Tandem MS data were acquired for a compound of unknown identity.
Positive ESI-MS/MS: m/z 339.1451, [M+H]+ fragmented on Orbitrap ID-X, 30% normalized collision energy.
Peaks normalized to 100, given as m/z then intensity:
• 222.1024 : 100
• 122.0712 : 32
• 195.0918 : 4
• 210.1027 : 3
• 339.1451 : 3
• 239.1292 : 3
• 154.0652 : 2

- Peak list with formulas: 222.1024 C14H12N3+, 195.0918 C13H11N2+, 122.0712 C6H8N3+
- Anyone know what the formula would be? C18H18N4O3
- Rings/DBs: 12
- Chemical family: Organoheterocyclic compounds / Imidazopyridines
- Key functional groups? carboxylic acid; amide; benzene ring; indole; imidazole
- Give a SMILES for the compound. O=C(O)CCC(=O)N1CCc2[nH]cnc2C1c1cccc2[nH]ccc12
